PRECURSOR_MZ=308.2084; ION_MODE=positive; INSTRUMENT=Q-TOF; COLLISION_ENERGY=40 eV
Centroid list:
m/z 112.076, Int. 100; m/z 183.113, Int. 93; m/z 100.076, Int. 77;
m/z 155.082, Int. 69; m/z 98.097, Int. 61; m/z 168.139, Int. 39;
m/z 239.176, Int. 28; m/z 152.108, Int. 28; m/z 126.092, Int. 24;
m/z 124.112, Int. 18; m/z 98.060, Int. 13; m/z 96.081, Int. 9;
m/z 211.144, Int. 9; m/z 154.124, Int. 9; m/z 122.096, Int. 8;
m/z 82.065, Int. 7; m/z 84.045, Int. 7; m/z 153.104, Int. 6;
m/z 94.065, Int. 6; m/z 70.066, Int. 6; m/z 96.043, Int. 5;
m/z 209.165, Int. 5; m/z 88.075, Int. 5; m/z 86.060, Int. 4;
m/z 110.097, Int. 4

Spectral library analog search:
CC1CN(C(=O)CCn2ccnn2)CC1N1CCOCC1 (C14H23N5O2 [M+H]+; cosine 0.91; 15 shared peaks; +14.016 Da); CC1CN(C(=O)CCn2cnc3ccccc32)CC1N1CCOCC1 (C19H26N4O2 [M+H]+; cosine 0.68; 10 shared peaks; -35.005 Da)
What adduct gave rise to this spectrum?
[M+H]+
What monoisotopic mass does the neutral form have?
307.2008
Which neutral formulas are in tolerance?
C15H25N5O2 (+1.0 ppm), C15H33NOS2 (+2.5 ppm), C13H30N3O3P (-4.4 ppm), C14H29NO6 (+5.3 ppm), C13H24F3N5 (+8.9 ppm); 9 CHNOPSFCl formulas within 10 ppm
Write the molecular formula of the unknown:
C15H25N5O2
Write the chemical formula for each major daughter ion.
239.176 C13H23N2O2+; 183.113 C9H15N2O2+; 168.139 C10H18NO+; 155.082 C7H11N2O2+; 152.108 C9H14NO+; 112.076 C6H10NO+; 100.076 C5H10NO+; 98.097 C6H12N+
Proposed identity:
1-[3-ethyl-4-(morpholin-4-yl)pyrrolidin-1-yl]-3-(1H-1,2,3-triazol-1-yl)propan-1-one
Structure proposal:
CCC1CN(C(=O)CCn2ccnn2)CC1N1CCOCC1
